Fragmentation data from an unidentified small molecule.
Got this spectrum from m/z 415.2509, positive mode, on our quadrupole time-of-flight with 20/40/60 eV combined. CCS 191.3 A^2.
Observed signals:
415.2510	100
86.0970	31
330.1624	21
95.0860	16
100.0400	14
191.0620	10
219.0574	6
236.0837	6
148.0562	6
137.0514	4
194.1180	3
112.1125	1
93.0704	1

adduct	[M+H]+
formula	C23H31FN4O2
smiles	O=C(CCc1nc(-c2ccc(F)cc2)no1)NCC1(N2CCCCC2)CCCCC1
